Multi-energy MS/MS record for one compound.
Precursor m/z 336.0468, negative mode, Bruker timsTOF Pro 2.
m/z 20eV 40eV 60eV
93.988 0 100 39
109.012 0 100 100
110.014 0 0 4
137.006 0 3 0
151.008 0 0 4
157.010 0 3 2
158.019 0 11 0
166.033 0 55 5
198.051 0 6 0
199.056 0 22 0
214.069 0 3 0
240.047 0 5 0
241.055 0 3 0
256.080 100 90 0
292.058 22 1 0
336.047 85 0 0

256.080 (C15H14NOS-) is most intense at low collision energy but is overtaken by 109.012 (C6H5S-) at high collision energy.
Precursor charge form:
[M-H]-
Suggest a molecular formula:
C16H16ClNO3S
Give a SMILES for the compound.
CN(Cc1ccc(C(=O)O)cc1)C(=O)CCc1ccc(Cl)s1
